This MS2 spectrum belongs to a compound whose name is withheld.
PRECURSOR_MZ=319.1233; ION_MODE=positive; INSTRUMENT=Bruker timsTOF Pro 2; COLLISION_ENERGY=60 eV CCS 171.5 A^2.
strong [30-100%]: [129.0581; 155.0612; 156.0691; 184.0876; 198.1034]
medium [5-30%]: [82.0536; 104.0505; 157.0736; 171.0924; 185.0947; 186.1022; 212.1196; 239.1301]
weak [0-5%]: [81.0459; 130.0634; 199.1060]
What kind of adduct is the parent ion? [M+H]+
Composition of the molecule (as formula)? C15H18N4O2S
Resolved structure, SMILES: CS(=O)(=O)N1CCN(c2ccnc(-c3ccccc3)n2)CC1
